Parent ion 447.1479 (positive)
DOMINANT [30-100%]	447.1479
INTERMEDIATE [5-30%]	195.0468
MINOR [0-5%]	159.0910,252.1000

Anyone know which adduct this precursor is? [M+H]+. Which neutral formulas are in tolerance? C14H20F2N10O3S (-0.5 ppm), C24H22N4O3S (-1.4 ppm), C15H21F2N8O4P (+3.3 ppm), C16H29ClFN2O7P (+4.8 ppm); 136 CHNOPSFCl formulas within 5 ppm. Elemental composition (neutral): C24H22N4O3S. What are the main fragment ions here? 195.0468 C10H11O2S+. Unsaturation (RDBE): 16. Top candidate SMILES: O=S(=O)(Nc1ccccc1Cc1nc(-c2cccnc2)no1)c1ccc2c(c1)CCCC2. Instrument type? Orbitrap ID-X. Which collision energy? NCE 15%.
